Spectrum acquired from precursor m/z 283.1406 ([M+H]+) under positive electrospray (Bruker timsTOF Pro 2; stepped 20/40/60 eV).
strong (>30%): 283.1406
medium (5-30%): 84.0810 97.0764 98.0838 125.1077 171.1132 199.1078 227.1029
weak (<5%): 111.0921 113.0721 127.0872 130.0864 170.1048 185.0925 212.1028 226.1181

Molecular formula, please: C12H18N4O4
Detected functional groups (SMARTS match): amide, lactam
Putative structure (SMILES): Cc1noc(COCC(=O)N2CCCNC(=O)C2C)n1
Known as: 3-methyl-4-{2-[(3-methyl-1,2,4-oxadiazol-5-yl)methoxy]acetyl}-1,4-diazepan-2-one
